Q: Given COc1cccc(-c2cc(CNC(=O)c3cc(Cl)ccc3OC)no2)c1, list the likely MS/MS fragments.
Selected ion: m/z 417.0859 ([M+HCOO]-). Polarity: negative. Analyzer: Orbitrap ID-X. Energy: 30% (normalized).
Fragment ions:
strong (>30%): 44.998 128.028 174.055
medium (5-30%): 127.020 208.076
